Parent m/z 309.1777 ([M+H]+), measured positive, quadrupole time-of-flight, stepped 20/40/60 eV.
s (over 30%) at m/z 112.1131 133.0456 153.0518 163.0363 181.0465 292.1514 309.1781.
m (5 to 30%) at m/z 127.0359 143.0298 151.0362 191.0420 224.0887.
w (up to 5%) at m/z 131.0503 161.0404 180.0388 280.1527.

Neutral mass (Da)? 308.1700. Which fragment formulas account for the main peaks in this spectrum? 292.1514 C17H20F2NO+; 181.0465 C10H7F2O+; 163.0363 C10H5F2+. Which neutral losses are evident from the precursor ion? H3N (ammonia) to 292.1514. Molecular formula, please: C17H22F2N2O. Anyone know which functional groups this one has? amide; primary amine; benzene ring; piperidine; aryl fluoride. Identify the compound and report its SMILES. CC(N)C1CCCN(C(=O)C2CC2c2cccc(F)c2F)C1.
